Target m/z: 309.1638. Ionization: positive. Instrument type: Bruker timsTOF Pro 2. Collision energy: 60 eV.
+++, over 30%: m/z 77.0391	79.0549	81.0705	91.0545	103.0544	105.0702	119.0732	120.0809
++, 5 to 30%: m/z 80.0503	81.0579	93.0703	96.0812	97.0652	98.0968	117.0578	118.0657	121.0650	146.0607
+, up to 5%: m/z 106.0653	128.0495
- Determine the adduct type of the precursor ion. [M+H]+
- Based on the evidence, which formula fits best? C16H24N2O2S
- Report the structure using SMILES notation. CSCc1cccc(CNC(=O)NC2CCC(O)CC2)c1
